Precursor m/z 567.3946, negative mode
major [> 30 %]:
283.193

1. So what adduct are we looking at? [2M-H]-
2. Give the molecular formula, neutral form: C17H24N4
3. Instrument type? Bruker timsTOF Pro 2
4. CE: 20 eV
5. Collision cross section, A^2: 248.6
